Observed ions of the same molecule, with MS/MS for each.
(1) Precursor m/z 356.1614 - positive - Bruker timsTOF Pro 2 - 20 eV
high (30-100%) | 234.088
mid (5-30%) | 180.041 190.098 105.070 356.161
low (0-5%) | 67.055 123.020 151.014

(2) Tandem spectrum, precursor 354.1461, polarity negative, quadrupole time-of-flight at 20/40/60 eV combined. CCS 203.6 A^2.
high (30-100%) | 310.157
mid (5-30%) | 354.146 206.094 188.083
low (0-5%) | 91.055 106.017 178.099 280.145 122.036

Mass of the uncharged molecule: 355.1541 from 356.1614 as [M+H]+, 355.1534 from 354.1461 as [M-H]-.
Neutral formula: C19H21N3O4. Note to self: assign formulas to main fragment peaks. from the [M+H]+ precursor, 234.088 C11H12N3O3+, 190.098 C10H12N3O+, 180.041 C7H6N3O3+, 105.070 C8H9+. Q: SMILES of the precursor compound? O=C(O)c1cnc(C(=O)N2CCC(OCCc3ccccc3)CC2)cn1.
